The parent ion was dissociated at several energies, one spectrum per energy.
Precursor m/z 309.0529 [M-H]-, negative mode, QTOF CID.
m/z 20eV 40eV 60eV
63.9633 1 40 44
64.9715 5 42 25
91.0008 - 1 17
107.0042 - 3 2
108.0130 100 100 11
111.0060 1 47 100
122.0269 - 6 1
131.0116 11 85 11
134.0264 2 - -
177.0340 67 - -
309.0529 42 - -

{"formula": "C11H13F3N2O3S", "smiles": "C(C)NS(=O)(=O)CCNC(=O)c1ccc(F)c(F)c1F", "name": "N-[2-(ethylsulfamoyl)ethyl]-2,3,4-trifluorobenzamide"}
